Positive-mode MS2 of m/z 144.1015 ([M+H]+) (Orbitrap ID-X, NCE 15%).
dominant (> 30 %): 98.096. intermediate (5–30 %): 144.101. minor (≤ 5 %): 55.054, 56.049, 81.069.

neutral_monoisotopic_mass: 143.0946. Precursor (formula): C7H14NO2+. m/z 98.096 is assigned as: C6H12N+. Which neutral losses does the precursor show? CH2O2 (formic acid (or H2O + CO)) to 98.096. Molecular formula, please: C7H13NO2. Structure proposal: C1(CC(N)C(=O)O)CCC1. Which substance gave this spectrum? 2-Amino-3-cyclobutylpropanoic acid.
